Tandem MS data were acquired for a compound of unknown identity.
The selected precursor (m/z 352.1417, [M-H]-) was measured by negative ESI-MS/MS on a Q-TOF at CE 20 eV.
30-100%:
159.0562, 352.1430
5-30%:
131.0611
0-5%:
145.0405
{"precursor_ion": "C18H18N5O3-", "formula": "C18H19N5O3", "groups": "amide, benzene ring, pyrazole", "smiles": "c1(C2OCCC2NC(=O)Cn2c(=O)cnc3ccccc32)ccnn1C"}
